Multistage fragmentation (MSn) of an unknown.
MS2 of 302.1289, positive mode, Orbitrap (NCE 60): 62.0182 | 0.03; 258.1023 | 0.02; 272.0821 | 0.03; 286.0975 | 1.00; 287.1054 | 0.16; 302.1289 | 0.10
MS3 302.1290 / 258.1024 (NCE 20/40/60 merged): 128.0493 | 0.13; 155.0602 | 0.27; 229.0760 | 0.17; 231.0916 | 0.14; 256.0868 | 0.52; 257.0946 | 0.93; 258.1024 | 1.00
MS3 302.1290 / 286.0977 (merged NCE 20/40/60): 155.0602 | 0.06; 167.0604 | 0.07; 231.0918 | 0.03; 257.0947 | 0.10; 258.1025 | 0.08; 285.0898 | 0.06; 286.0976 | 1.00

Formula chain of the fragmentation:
C19H16N3O+, minus C2H4O gives C17H12N3+
C19H16N3O+, minus CH4 gives C18H12N3O+
{"adduct": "[M+H]+", "formula": "C19H15N3O", "class": "Diazanaphthalenes", "smiles": "CN1C2=C3N=c4ccccc4=C3CCN2C(=O)c2ccccc21", "name": "Dehydroevodiamine", "reported_from": "Tetradium ruticarpum"}
